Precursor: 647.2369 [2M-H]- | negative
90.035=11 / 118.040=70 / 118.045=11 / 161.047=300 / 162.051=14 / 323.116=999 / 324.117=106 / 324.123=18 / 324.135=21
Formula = C17H16N4O3
Fragments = 323.116 C17H15N4O3-; 161.047 C7H5N4O-; 118.040 C6H4N3-
Groups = carboxylic acid; amide; benzene ring
Smiles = N(CC(Cc1ccccc1)C(=O)O)C(=O)c1ccc2[nH]nnc2c1
Instrument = Bruker timsTOF Pro 2
Collision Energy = stepped 20/40/60 eV
Ccs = 245.1
